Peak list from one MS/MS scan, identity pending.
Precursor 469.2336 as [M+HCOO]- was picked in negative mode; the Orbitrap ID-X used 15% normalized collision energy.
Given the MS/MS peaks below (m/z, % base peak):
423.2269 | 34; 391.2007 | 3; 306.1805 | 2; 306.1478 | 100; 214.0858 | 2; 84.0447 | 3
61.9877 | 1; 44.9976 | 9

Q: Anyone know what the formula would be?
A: C25H32N2O4
Q: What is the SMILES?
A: COC(=O)CCCNC(=O)C(Cc1ccccc1)NC(=O)c1ccc(C(C)(C)C)cc1
